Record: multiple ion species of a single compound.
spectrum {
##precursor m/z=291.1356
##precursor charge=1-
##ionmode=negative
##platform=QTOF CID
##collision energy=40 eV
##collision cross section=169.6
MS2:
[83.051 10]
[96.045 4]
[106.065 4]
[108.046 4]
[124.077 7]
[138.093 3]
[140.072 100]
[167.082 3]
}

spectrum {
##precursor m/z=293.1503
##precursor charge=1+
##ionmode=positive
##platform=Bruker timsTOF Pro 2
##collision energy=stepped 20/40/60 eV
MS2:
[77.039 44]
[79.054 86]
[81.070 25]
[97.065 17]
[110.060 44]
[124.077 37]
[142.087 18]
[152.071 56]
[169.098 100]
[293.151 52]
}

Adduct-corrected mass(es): 292.1429 from 291.1356 as [M-H]-, 292.1430 from 293.1503 as [M+H]+.
- Which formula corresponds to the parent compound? C15H20N2O4
- Fragment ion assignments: from the [M-H]- precursor, 140.072 C7H10NO2-, 124.077 C7H10NO-, 108.046 C6H6NO-, 106.065 C7H8N-, 83.051 C5H7O-
- Structure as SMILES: Cc1noc(C)c1CCC(=O)NC1CC(C(=O)O)C2CC12
- Exam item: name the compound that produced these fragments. rac-(1R,2R,4S,5S)-4-[3-(3,5-dimethyl-1,2-oxazol-4-yl)propanamido]bicyclo[3.1.0]hexane-2-carboxylic acid
